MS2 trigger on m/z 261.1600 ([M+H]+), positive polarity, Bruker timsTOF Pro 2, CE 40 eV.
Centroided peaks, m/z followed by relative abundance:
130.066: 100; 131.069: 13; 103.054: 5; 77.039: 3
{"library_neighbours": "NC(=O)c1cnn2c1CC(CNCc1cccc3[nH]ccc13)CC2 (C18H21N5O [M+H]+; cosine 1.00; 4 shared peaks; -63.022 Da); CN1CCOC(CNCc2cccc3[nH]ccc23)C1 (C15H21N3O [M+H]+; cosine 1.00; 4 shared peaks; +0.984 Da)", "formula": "C15H20N2O2", "fragments": "130.066 C9H8N+; 77.039 C6H5+", "smiles": "N(C)(Cc1cccc2[nH]ccc12)C(=O)C(O)C(C)C"}
